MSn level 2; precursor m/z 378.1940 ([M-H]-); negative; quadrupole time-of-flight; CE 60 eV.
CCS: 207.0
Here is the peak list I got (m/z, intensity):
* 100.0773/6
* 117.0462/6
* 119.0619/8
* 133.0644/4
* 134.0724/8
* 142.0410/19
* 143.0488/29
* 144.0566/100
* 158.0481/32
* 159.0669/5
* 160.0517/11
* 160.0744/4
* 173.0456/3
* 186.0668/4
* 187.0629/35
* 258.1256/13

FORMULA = C21H25N5O2
SMILES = CC(C)C(=O)N(C)Cc1ccc(C(=O)Nc2ncnc3[nH]c(C)c(C)c23)cc1
NAME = N-{5,6-dimethyl-7H-pyrrolo[2,3-d]pyrimidin-4-yl}-4-[(N,2-dimethylpropanamido)methyl]benzamide
